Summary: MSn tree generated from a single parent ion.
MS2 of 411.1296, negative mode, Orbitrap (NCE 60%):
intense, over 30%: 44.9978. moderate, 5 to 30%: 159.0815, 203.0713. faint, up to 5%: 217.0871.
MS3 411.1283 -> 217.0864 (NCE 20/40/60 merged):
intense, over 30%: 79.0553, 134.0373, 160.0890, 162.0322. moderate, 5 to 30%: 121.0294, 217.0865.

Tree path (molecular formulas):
C19H23O10- -(C6H10O7)-> C13H13O3-
Precursor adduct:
[M+HCOO]-
Elemental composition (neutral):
C18H22O8
Which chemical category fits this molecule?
Organic oxygen compounds > Organooxygen compounds > Carbohydrates and carbohydrate conjugates
Compound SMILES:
C=C(C)C1Cc2cc(C(=O)OC3OC(CO)C(O)C(O)C3O)ccc2O1
